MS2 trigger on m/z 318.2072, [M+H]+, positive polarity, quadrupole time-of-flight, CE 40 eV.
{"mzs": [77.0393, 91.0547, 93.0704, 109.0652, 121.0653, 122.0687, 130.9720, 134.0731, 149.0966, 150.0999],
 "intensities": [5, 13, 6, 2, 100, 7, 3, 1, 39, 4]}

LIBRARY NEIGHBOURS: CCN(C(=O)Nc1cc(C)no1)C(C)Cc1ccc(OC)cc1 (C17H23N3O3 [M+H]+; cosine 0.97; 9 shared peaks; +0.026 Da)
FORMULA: C19H27NO3
PRECURSOR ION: C19H28NO3+
FRAGMENTS: 149.0966 C10H13O+, 121.0653 C8H9O+, 93.0704 C7H9+, 91.0547 C7H7+, 77.0393 C6H5+
SMILES: COc1ccc(CC(C)N(C)C(=O)C2CC23CCOCC3)cc1
NAME: N-[1-(4-methoxyphenyl)propan-2-yl]-N-methyl-6-oxaspiro[2.5]octane-1-carboxamide
